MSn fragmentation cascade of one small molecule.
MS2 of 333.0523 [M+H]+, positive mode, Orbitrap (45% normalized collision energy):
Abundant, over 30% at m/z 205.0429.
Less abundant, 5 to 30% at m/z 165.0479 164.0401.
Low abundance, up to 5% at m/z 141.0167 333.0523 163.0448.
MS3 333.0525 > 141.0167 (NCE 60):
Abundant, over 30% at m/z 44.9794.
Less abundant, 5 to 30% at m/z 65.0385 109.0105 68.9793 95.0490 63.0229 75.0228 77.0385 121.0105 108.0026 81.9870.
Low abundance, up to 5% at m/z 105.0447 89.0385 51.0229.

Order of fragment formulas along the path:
C16H14FN2OS2+ -(C9H8N2OS)-> C7H6FS+
formula: C16H13FN2OS2
smiles: Cc1nc2cc(NC(=O)CSc3ccc(F)cc3)ccc2s1
